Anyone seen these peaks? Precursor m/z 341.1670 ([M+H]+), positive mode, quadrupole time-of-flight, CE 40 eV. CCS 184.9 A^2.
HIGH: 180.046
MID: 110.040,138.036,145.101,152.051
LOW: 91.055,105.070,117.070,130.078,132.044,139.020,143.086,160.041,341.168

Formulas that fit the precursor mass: C15H24F4N2S (+0.3 ppm), C20H21FN2O2 (+3.0 ppm), C12H20N8O4 (-3.0 ppm), C16H30Cl2O3 (+7.4 ppm); 45 CHNOPSFCl formulas within 10 ppm
Q: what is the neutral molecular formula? C20H21FN2O2
Assign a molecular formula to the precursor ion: C20H22FN2O2+
Major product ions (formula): 180.046 C9H7FNO2+, 152.051 C8H7FNO+, 145.101 C11H13+, 138.036 C7H5FNO+, 110.040 C6H5FN+, 105.070 C8H9+
Functional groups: amide, benzene ring, pyrrolidine, aryl fluoride
Structure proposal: CC(=O)Nc1cc(C(=O)N2CCC(c3ccccc3C)C2)ccc1F
